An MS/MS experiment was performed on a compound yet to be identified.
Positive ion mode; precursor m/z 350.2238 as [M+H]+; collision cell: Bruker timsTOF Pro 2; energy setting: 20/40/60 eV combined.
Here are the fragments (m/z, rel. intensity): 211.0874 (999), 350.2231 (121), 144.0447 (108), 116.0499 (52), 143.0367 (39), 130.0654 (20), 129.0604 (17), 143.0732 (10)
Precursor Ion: C22H28N3O+
Fragments: 211.0874 C13H11N2O+; 144.0447 C9H6NO+; 116.0499 C8H6N+
Formula: C22H27N3O
Groups: amide, nitrile, benzene ring, indole
Smiles: N#CCCCn1cc(C(=O)N(C2CCCCC2)C2CC2)c2ccccc21
